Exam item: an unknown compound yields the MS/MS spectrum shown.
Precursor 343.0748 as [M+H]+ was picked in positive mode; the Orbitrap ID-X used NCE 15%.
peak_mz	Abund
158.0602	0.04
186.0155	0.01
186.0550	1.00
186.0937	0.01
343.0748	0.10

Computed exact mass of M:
342.0674
Label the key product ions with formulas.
186.0550 C11H8NO2+, 158.0602 C10H8NO+
Formula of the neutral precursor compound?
C17H14N2O4S
Q: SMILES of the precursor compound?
COC(=O)c1sccc1NC(=O)COc1cccc2cccnc12
